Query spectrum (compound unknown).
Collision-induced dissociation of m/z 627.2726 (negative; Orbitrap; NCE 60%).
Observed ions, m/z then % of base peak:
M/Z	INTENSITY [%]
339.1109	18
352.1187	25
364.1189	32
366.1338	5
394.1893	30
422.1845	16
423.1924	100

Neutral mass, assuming [M+Cl]-: 627.2726 - 34.9694 = 592.3032 Da.
At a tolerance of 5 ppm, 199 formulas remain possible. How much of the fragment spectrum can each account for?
C29H45FN6O2S2 +0.4 ppm, 86%
C21H47ClFN8O6P +0.5 ppm, 91%
C37H41FN4S -0.7 ppm, 100%
C32H36N10O2 +1.6 ppm, 100%
Result: C32H36N10O2 (+1.6 ppm, RDBE 20). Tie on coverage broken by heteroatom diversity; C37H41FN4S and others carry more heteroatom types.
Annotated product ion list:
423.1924 C25H23N6O-, loss of C7H13ClN4O
364.1189 C22H14N5O-, loss of C10H22ClN5O
352.1187 C21H14N5O-, loss of C11H22ClN5O
Fragment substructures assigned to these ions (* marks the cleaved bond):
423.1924 *Oc1cccc(-c2nc3ccc(-c4nc5ccc(N6CCN(C)CC6)cc5[nH]4)cc3[nH]2)c1
The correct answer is Targapremir-210, C32H36N10O2, SMILES CN1CCN(c2ccc3nc(-c4ccc5nc(-c6cccc(OCCCC(=O)NCCCN=[N+]=[N-])c6)[nH]c5c4)[nH]c3c2)CC1.
